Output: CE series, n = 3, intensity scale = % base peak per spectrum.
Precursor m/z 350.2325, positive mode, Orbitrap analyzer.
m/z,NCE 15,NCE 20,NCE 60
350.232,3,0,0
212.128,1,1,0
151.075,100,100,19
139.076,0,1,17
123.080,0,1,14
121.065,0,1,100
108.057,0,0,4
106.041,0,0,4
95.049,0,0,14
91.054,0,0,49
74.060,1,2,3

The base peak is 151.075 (C9H11O2+) when the collision energy is low and 121.065 (C8H9O+) when it is high.
Question: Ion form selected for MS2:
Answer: [M+H]+
Question: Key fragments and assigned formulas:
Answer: 151.075 C9H11O2+; 139.076 C8H11O2+; 123.080 C8H11O+; 121.065 C8H9O+; 95.049 C6H7O+; 91.054 C7H7+
Question: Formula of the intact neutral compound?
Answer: C20H31NO4
Question: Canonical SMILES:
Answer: COc1ccc(OC)c(CN(CCO)C(=O)CC2CCCCCC2)c1
